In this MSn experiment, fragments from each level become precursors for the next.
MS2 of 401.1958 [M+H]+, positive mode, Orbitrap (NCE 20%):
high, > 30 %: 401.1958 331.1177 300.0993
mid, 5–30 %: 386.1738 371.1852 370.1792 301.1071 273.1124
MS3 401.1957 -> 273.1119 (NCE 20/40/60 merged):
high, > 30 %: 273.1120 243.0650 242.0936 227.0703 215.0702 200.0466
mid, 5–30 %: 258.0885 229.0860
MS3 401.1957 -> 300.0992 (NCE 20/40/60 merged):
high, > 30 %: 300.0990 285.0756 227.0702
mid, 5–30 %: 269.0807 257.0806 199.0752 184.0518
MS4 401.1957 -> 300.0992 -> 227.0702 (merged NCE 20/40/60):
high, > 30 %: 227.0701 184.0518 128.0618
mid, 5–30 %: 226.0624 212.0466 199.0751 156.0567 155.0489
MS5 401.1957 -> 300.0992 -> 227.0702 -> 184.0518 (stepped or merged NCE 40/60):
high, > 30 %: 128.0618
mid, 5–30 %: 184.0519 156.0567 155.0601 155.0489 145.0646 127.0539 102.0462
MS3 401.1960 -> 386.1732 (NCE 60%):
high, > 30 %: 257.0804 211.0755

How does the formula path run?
C23H29O6+ -(C7H12O2)-> C16H17O4+
C23H29O6+ -(C6H13O)-> C17H16O5+
C23H29O6+ -(CH3)-> C22H26O6+
Formula: C23H28O6
Class: Hydrolyzable tannins
Smiles: COc1cc2c(c(OC)c1OC)-c1c(cc3c(c1OC)OCO3)CC(C)C(C)C2
